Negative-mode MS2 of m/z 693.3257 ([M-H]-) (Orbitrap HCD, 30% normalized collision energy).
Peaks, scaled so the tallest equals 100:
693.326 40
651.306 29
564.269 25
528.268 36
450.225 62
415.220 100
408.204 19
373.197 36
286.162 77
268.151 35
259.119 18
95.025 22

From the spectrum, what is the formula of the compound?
C33H43FN10O6
Proposed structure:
NC(=O)C(Cc1c[nH]c2ccccc12)NC(=O)CNC(=O)C(CCCN=C(N)N)NC(=O)C1CC(O)CN1C(=O)C(N)Cc1ccc(F)cc1
Identify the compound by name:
Nemifitide
